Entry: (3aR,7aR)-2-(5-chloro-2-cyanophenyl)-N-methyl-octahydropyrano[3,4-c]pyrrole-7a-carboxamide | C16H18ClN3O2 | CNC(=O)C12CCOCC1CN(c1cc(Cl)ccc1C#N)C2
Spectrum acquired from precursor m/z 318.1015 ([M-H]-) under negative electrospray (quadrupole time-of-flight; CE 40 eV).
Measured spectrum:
# dominant (>30%)
151.0068 [C7H4ClN2-]
# intermediate (5-30%)
231.0701 [C13H12ClN2-]	126.0931 [C7H12NO-]	97.0657 [C6H9O-]
# minor (<5%)
243.0674	194.0847 [C13H10N2-]	169.0874	154.0897 [C8H12NO2-]	136.0768 [C8H10NO-]	111.0318
CCS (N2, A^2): 176.7
